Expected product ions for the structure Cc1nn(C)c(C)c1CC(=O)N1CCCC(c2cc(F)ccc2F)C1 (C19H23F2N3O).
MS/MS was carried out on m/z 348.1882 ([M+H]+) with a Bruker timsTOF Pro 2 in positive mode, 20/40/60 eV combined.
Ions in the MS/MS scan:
82.0648 60 C5H8N+
123.0920 999 C7H11N2+
127.0355 60 C7H5F2+
151.0871 73 C8H11N2O+
157.0761 72
198.1091 74 C11H14F2N+
278.1654 61 C18H20N3+
348.1888 937 C19H24F2N3O+
